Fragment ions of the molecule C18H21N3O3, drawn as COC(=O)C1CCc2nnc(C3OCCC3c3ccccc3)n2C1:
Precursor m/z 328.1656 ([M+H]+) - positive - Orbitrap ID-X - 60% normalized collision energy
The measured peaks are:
# m/z, Relative intensity, ion
91.0542, 100, C7H7+
122.0713, 22, C6H8N3+
182.0927, 19, C8H12N3O2+
117.0699, 14, C9H9+
150.0664, 13, C7H8N3O+
136.0870, 13, C7H10N3+
105.0335, 11, 
129.0700, 8, C10H9+
